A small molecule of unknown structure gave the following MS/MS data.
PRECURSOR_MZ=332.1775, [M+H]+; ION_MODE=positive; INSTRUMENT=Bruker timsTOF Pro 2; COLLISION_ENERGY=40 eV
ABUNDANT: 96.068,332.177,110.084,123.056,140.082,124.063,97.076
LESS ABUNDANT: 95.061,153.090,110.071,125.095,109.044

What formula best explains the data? C18H22FN3O2. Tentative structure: Cc1ncn(C)c1C(=O)NCC1(c2ccc(F)cc2)CCOCC1.
